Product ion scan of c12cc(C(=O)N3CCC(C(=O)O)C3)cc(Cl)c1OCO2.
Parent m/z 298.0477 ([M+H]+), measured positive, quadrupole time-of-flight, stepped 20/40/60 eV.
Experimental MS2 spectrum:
# Dominant
182.985 [C8H4ClO3+]
# Intermediate
298.048 [C13H13ClNO5+], 154.991 [C7H4ClO2+], 99.000 [C5H4Cl+]
# Minor
72.985
